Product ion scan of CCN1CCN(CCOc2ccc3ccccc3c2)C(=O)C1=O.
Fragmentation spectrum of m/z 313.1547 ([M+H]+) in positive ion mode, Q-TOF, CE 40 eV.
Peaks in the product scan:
169.0979 (100), 141.1028 (25), 141.0663 (11), 113.1077 (11), 113.0710 (5), 100.0758 (4), 96.0808 (5), 70.0652 (12), 68.0494 (4)
